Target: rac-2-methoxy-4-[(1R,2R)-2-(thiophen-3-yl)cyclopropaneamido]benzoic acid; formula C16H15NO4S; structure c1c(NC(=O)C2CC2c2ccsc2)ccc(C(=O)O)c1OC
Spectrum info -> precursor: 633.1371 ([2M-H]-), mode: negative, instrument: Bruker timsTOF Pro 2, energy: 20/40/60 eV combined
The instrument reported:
over 30%	316.064 [C16H14NO4S-]
5 to 30%	272.075 [C15H14NO2S-]
up to 5%	123.028 [C7H7S-] 122.060 [C7H8NO-]
